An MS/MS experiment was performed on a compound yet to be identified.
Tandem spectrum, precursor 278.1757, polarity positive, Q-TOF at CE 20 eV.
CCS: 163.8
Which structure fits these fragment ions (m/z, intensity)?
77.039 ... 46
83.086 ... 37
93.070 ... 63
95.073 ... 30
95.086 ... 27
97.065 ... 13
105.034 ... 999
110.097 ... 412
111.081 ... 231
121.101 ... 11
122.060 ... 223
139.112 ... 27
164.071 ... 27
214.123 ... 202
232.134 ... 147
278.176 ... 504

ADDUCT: [M+H]+
NEUTRAL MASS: 277.1678
PRECURSOR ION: C16H24NO3+
FRAGMENTS: 111.081 C7H11O+, 110.097 C7H12N+, 105.034 C7H5O+
DIAGNOSTIC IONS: 105.034 = benzoyl, 77.039 = phenyl
FORMULA: C16H23NO3
RDBE: 6
GROUPS: amide, alcohol, benzene ring
SMILES: O=C(NC1(CO)CC(OCC)C1(C)C)c1ccccc1
